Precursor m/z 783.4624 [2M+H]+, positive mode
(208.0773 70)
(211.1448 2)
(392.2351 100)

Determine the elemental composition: C21H30FN3O3. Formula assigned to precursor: C42H61F2N6O6+. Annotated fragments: 208.0773 C11H11FNO2+. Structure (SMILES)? CC(C)N(C)C(=O)C1CCN(C(=O)c2ccc(N3CCOCC3)c(F)c2)CC1. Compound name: 1-[3-fluoro-4-(morpholin-4-yl)benzoyl]-N-methyl-N-(propan-2-yl)piperidine-4-carboxamide. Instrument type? Bruker timsTOF Pro 2. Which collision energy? 20/40/60 eV combined. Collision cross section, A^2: 287.9.
